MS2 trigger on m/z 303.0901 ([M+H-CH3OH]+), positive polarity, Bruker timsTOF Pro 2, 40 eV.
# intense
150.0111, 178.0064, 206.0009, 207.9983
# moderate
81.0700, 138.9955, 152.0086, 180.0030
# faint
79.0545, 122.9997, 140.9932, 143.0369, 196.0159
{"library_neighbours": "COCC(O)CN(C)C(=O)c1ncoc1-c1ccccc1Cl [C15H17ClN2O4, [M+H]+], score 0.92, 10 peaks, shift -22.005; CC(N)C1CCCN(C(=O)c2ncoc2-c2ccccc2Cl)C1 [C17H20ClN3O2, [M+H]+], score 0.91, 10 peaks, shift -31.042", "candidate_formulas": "C17H19ClN2O3 (+1.9 ppm), C16H24Cl2O3 (-3.6 ppm), C11H21ClF2N2O5 (-5.0 ppm), C11H19F4N2O3P (+6.3 ppm); 81 CHNOPSFCl formulas within 10 ppm", "formula": "C17H19ClN2O3", "fragments": "206.0009 C10H5ClNO2+; 178.0064 C9H5ClNO+; 150.0111 C8H5ClN+; 81.0700 C6H9+; 79.0545 C6H7+", "smiles": "COC1CCCC1CNC(=O)c1ncoc1-c1ccccc1Cl", "name": "5-(2-chlorophenyl)-N-[(2-methoxycyclopentyl)methyl]-1,3-oxazole-4-carboxamide"}
